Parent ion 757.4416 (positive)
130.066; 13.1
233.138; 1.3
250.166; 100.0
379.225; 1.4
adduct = [2M+H]+
neutral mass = 378.2168
formula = C21H26N6O
fragments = 250.166 C12H20N5O+; 130.066 C9H8N+
smiles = CNC(=O)c1nc(C)c(C)c(N2CCC(NCc3ccc4[nH]ccc4c3)C2)n1
instrument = Bruker timsTOF Pro 2
collision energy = 60 eV
ccs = 267.7
